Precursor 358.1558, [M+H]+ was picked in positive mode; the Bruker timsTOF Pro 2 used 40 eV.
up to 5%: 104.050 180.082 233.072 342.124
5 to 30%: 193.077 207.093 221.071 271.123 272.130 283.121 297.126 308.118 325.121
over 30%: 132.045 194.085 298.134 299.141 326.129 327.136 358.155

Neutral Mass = 357.1477
Precursor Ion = C22H20N3O2+
Neutral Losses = CH4O (methanol) to 326.129
Formula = C22H19N3O2
Rdbe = 15
Groups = amide, methoxy, benzene ring, imidazole
Smiles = COCc1cccc(NC(=O)c2ccc(-n3cnc4ccccc43)cc2)c1
